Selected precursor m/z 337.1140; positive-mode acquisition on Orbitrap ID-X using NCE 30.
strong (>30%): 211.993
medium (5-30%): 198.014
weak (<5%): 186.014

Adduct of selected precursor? [M+H]+. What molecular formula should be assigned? C17H21ClN2OS. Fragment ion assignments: 211.993 C9H7ClNOS+. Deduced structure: CCn1c(C(=O)NCCC2=CCCCC2)cc2sc(Cl)cc21. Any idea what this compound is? 2-CHLORO-N-[2-(CYCLOHEX-1-EN-1-YL)ETHYL]-4-ETHYL-4H-THIENO[3,2-B]PYRROLE-5-CARBOXAMIDE.
